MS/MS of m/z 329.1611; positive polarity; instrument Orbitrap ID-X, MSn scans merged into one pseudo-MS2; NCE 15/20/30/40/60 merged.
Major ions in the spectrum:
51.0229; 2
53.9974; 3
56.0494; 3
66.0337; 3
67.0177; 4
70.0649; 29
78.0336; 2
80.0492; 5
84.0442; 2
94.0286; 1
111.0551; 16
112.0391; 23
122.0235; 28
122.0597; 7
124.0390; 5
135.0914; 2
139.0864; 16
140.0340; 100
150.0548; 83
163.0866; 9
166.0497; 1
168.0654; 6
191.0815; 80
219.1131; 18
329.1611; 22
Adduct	[M+H]+
Formula	C17H20N4O3
Smiles	CCOc1ncccc1C(=O)N1CCC(Oc2ccc(C)nn2)C1
